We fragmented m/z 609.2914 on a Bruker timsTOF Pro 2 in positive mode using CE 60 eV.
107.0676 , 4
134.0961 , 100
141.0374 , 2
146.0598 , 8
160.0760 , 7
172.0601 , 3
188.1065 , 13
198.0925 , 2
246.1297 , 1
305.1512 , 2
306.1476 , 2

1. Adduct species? [2M+H]+
2. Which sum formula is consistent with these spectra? C16H20N2O4
3. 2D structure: c1cc(CC)ccc1N1CC(C(=O)NCC(=O)OC)CC1=O
